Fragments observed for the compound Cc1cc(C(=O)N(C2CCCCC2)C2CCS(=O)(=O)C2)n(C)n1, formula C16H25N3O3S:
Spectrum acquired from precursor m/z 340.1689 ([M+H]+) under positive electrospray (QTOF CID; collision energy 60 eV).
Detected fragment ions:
strong (30-100%):
123.056 [C6H7N2O+]
medium (5-30%):
97.076 [C5H9N2+]	166.098 [C8H12N3O+]
weak (0-5%):
70.029	81.045 [C4H5N2+]	95.061 [C5H7N2+]	96.068 [C5H8N2+]	109.076	110.084	122.074	138.103 [C7H12N3+]	164.083 [C8H10N3O+]
